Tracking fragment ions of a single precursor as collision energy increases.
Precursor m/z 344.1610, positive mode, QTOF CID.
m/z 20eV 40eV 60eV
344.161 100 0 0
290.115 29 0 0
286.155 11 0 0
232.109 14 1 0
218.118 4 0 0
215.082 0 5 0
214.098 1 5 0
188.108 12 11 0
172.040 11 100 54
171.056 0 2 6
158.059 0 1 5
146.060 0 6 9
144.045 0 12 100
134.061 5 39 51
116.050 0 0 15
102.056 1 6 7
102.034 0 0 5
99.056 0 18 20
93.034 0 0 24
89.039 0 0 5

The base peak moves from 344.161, C18H22N3O4+, at the lowest energy to 144.045, C9H6NO+, at the highest.
Question: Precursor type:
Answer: [M+H]+
Question: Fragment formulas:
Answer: 290.115 C14H16N3O4+; 286.155 C16H20N3O2+; 232.109 C12H14N3O2+; 172.040 C10H6NO2+; 144.045 C9H6NO+; 134.061 C8H8NO+; 116.050 C8H6N+; 99.056 C4H7N2O+
Question: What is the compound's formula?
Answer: C18H21N3O4
Question: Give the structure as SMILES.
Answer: O=C1NCCN(C(=O)COCC2CC2)C1Cc1nc2ccccc2o1
Question: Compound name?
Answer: 3-[(1,3-benzoxazol-2-yl)methyl]-4-[2-(cyclopropylmethoxy)acetyl]piperazin-2-one
